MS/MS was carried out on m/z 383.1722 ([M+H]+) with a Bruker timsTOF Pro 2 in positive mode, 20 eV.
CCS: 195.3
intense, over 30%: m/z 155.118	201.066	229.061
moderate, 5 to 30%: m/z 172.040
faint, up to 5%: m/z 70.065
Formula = C20H22N4O4
Fragments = 229.061 C12H9N2O3+, 201.066 C11H9N2O2+, 172.040 C10H6NO2+, 155.118 C8H15N2O+, 70.065 C4H8N+
Groups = amide, benzene ring, pyridine, pyrrolidine
Name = N-{2-[2-(cyclopropylcarbamoyl)pyrrolidin-1-yl]-2-oxoethyl}-4-hydroxyquinoline-3-carboxamide
Smiles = O=C(NCC(=O)N1CCCC1C(=O)NC1CC1)c1cnc2ccccc2c1O
